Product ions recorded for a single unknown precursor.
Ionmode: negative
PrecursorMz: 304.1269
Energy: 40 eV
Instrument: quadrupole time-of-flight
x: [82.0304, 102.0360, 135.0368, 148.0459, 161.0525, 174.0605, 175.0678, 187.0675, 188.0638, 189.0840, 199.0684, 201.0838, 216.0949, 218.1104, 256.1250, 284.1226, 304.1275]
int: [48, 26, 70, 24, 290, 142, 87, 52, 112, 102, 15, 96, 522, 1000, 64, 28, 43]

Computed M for [M-H]-: 304.1269 + 1.0073 = 305.1342
Within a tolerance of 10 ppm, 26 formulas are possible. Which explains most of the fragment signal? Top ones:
C16H17F2N3O +0.7 ppm, 100%
C15H22ClF2NO -5.3 ppm, 100%
C9H14F3N9 +5.7 ppm, 99%
Tie-break: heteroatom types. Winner C16H17F2N3O (+0.7 ppm, RDBE 9); runner-up C15H22ClF2NO needs more element kinds.
Main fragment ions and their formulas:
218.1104 C12H13FN3-, loss of C4H3FO
201.0838 C12H10FN2-, loss of C4H6FNO
175.0678 C10H8FN2-, loss of C6H8FNO
161.0525 C9H6FN2-, loss of C7H10FNO
135.0368 C7H4FN2-, loss of C9H12FNO
Hit: rac-4-fluoro-2-{1-[(1R,2R)-2-fluorocyclopropanecarbonyl]piperidin-4-yl}-1H-1,3-benzodiazole, C16H17F2N3O, O=C(C1CC1F)N1CCC(c2nc3c(F)cccc3[nH]2)CC1
